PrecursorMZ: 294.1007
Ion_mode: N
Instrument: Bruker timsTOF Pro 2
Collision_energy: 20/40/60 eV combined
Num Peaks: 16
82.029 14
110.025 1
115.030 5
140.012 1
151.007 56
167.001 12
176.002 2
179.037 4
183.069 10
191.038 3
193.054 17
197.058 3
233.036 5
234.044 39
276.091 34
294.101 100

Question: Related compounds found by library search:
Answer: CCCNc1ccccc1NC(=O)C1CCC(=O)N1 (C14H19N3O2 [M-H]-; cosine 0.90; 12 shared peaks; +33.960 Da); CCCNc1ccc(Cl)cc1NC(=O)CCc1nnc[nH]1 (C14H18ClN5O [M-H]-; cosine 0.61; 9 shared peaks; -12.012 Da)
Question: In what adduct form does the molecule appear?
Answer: [M-H]-
Question: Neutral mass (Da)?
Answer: 295.1088
Question: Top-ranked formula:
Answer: C14H18ClN3O2
Question: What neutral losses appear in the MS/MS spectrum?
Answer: H2O (water) to 276.091
Question: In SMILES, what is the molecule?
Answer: CCCNc1ccc(Cl)cc1NC(=O)C1CCC(=O)N1
